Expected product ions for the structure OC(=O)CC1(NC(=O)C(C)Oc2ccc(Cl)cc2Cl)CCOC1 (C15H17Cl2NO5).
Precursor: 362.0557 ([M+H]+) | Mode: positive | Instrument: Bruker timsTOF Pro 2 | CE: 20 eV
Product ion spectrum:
111.0444	74	C6H7O2+
128.0469	36	C6H8O3+
128.0709	104	C6H10NO2+
129.0549	490	C6H9O3+
146.0813	34	C6H12NO3+
154.0870	23	C8H12NO2+
172.0972	33	C8H14NO3+
182.0824	32	C9H12NO3+
183.0895	76	C9H13NO3+
188.9871	223	C8H7Cl2O+
201.1003	821	C9H15NO4+
234.0092	293	C9H10Cl2NO2+
302.0354	257	C13H14Cl2NO3+
344.0459	376	C15H16Cl2NO4+
362.0566	999	C15H18Cl2NO5+
Ion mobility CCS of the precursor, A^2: 177.8
